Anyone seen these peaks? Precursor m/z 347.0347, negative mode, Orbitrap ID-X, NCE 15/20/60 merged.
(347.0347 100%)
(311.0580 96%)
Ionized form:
[M+Cl]-
exact_mass_neutral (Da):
312.0666
Determine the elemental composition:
C17H13ClN2O2
Peak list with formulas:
311.0580 C17H12ClN2O2-
Which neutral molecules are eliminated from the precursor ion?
ClH (hydrogen chloride) to 311.0580
Resolved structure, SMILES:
O=C(NCc1cncc(-c2ccco2)c1)c1cccc(Cl)c1
